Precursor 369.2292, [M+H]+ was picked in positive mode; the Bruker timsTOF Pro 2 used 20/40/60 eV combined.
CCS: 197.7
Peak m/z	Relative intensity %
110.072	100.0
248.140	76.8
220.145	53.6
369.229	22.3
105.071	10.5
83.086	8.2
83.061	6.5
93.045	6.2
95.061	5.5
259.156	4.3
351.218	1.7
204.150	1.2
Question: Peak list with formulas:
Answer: 248.140 C13H18N3O2+; 220.145 C12H18N3O+; 110.072 C5H8N3+
Question: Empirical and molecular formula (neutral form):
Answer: C21H28N4O2
Question: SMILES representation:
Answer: Cc1ccc(CNC(=O)C(Cc2c[nH]cn2)NC(=O)C2CCCCC2)cc1
